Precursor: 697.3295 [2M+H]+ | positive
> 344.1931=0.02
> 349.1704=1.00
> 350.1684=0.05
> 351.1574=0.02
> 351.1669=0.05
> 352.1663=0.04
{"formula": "C17H24N4O2S", "instrument": "Bruker timsTOF Pro 2", "collision_energy": "20 eV", "ccs": "257.2"}
